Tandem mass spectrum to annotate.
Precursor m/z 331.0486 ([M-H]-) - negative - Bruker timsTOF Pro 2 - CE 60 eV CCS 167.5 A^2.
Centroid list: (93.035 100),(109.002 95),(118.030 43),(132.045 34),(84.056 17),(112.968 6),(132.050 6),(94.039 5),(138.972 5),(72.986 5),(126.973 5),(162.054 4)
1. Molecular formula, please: C12H11F3N4O2S
2. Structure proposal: O=C(NCCNc1nnc(C(F)(F)F)s1)c1ccc(O)cc1
